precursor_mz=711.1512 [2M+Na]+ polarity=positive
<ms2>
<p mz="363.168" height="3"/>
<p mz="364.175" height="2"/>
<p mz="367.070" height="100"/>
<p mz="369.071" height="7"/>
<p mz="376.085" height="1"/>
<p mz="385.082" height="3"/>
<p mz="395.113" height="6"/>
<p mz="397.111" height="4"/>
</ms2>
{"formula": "C15H15F3N2O2S", "precursor_ion": "C30H30F6N4NaO4S2+", "instrument": "Bruker timsTOF Pro 2", "collision_energy": "40 eV", "ccs": "252.8"}
